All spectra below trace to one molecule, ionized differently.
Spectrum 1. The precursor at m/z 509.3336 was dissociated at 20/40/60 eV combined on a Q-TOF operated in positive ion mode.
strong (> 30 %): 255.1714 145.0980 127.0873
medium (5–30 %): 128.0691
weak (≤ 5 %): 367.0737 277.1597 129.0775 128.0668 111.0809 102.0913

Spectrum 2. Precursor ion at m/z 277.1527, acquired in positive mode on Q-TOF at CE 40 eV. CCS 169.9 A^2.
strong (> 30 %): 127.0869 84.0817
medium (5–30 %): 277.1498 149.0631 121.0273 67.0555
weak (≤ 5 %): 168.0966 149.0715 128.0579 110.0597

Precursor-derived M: 254.1632 from 509.3336 as [2M+H]+, 254.1635 from 277.1527 as [M+Na]+.
Formula: C13H22N2O3
Fragments: from the [2M+H]+ precursor, 255.1714 C13H23N2O3+, 145.0980 C6H13N2O2+, 128.0691 C6H10NO2+, 127.0873 C6H11N2O+, 111.0809 C7H11O+
Name: (1-carbamoylpyrrolidin-2-yl)methyl 2-cyclopentylacetate
Smiles: C1CCC(CC(=O)OCC2CCCN2C(N)=O)C1
